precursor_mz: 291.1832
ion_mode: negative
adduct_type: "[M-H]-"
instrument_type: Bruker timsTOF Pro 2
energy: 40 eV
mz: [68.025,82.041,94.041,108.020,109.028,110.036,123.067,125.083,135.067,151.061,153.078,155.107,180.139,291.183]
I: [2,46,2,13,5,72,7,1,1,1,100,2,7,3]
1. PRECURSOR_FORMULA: C15H23N4O2-
2. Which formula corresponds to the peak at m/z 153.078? C6H9N4O-
3. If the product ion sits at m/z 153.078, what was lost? C9H14O
4. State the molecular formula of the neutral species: C15H24N4O2
5. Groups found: amide; morpholine; long alkyl chain
6. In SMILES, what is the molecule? O=C(C1CCCCCCC1)N1CCOCC1c1nc[nH]n1
